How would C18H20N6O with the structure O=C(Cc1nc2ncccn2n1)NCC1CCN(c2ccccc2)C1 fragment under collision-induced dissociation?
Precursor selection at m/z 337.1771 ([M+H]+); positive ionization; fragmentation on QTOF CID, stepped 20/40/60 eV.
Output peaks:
[
    337.1774 [86.5] "C18H21N6O+"
    177.1393 [38.8] "C11H17N2+"
    163.0612 [11.0] "C7H7N4O+"
    161.0465 [100.0] "C7H5N4O+"
    160.1126 [26.2] "C11H14N+"
    158.0969 [11.9] "C11H12N+"
    146.0960 [2.4] "C10H12N+"
    135.0667 [3.1] "C6H7N4+"
    133.0514 [26.3] "C6H5N4+"
    132.0810 [5.6] "C9H10N+"
    118.0655 [2.4] "C8H8N+"
    106.0654 [6.7] "C7H8N+"
    106.0403 [33.9]
    104.0498 [4.7] "C7H6N+"
    79.0292 [12.1]
    77.0387 [3.1] "C6H5+"
]
CCS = 173.3
